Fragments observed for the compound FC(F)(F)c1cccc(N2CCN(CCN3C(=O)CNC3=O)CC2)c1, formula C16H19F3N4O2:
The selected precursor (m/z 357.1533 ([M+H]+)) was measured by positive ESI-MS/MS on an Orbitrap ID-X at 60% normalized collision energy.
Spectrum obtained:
strong (above 30% of base peak) at m/z 99.055, 127.050.
medium (5-30%) at m/z 44.049, 56.013, 56.049, 188.068, 228.087.
weak (below 5%) at m/z 45.033, 70.028, 84.080, 119.073, 170.092, 172.037, 200.068.
